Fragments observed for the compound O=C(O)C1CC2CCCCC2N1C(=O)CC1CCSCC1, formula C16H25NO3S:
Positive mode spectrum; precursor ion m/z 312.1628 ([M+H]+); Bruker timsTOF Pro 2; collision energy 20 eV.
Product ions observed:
MZ  Relative intensity
99.027  7
115.058  5
124.113  2
143.053  100
170.118  48
312.163  13
Collision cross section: 173.2
